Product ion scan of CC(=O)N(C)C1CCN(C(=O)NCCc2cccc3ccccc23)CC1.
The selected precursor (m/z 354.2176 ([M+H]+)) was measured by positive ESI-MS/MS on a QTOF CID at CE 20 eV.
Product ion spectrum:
84.0806   22, 141.1026   59, 155.0852   4, 157.1339   100, 183.1132   78, 281.1647   9, 312.2069   7, 354.2181   71
Collision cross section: 179.9
